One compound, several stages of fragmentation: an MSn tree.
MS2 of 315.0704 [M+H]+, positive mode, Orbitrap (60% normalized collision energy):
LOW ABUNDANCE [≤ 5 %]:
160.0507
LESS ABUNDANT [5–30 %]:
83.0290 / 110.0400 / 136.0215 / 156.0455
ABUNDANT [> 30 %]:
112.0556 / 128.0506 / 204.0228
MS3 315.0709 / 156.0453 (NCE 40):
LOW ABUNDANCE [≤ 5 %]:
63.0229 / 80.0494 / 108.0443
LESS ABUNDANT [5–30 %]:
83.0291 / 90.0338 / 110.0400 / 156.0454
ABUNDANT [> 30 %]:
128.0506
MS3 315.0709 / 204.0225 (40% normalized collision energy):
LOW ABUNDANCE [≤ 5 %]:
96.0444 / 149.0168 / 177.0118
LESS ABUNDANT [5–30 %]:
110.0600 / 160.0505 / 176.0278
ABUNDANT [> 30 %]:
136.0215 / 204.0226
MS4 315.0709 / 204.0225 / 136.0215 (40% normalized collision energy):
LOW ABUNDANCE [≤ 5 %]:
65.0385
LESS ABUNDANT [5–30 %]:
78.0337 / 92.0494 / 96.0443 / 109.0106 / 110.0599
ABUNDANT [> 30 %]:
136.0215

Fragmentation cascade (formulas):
C15H12FN4OS+, minus C6H6FN gives C9H6N3OS+
formula	C15H11FN4OS
smiles	c1(F)cc(C)cnc1C(=O)Nc1nc(-c2ccccn2)cs1
